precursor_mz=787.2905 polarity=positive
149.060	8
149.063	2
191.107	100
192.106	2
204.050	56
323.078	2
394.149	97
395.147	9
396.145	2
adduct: [2M+H]+
formula: C18H18F3N5O2
smiles: O1CCOc2cc(C(Nc3ccc4nnc(C(F)(F)F)n4n3)C(C)C)ccc21
instrument: Bruker timsTOF Pro 2
collision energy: 60 eV
ccs: 265.3
